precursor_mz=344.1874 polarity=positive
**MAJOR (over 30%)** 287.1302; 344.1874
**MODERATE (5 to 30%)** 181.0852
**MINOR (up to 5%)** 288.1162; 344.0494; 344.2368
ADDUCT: [M+H]+
NEUTRAL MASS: 343.1808
FORMULA: C18H22FN5O
FRAGMENTS: 287.1302 C15H16FN4O+
RDBE: 10
GROUPS: amide, tertiary amine, benzene ring, piperazine, pyrimidine, aryl fluoride
SMILES: Cc1nc(N2CCN(C)CC2)nc(C)c1NC(=O)c1cccc(F)c1
NAME: N-[4,6-dimethyl-2-(4-methylpiperazin-1-yl)pyrimidin-5-yl]-3-fluorobenzamide
INSTRUMENT: Orbitrap ID-X
COLLISION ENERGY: NCE 20%
